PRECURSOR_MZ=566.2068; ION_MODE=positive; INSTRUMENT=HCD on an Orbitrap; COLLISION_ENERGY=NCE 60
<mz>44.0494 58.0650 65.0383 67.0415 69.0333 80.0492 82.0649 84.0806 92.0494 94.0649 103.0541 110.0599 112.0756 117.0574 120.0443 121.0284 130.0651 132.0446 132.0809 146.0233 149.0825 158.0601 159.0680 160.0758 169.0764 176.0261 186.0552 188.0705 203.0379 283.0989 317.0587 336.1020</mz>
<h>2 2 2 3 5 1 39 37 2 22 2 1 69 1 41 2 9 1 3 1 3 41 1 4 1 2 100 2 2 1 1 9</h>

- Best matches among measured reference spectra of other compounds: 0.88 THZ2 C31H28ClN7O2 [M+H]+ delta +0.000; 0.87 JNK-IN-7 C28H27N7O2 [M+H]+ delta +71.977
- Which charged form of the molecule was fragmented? [M+H]+
- State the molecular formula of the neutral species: C31H28ClN7O2
- Main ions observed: 186.0552 C11H8NO2+, 120.0443 C7H6NO+, 112.0756 C6H10NO+
- The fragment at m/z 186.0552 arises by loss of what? C20H21ClN6
- Predicted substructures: amide; tertiary amine; aniline nitrogen; benzene ring; indole; pyrimidine; aryl chloride
- Canonical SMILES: CN(C)CC=CC(=O)Nc1ccc(C(=O)Nc2cccc(Nc3ncc(Cl)c(-c4c[nH]c5ccccc45)n3)c2)cc1
- Compound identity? THZ1
